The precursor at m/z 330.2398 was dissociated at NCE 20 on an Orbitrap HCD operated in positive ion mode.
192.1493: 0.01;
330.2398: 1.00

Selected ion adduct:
[M+H]+
Based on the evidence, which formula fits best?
C17H27N7
SMILES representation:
Cc1nc(N2CCN(CCn3nccn3)CC2)cc(C(C)(C)C)n1
